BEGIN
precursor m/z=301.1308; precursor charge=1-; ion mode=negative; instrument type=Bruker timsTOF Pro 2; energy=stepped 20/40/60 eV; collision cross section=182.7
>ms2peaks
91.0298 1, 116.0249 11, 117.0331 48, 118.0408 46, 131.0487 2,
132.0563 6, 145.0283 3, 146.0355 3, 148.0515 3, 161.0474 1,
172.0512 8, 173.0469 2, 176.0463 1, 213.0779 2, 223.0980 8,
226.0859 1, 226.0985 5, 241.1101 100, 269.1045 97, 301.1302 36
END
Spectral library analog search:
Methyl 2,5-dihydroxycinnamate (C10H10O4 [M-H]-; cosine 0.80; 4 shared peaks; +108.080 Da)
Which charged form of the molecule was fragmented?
[M-H]-
What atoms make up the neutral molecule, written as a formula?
C15H18N4O3
MS2 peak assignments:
269.1045 C14H13N4O2-; 241.1101 C13H13N4O-; 226.0985 C13H12N3O-; 223.0980 C13H11N4-; 172.0512 C9H6N3O-; 146.0355 C7H4N3O-; 118.0408 C6H4N3-; 116.0249 C6H2N3-
Ring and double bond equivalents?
9
In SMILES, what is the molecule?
COC(=O)C1CC(C)CCN1C(=O)c1ccnc2[nH]cnc12
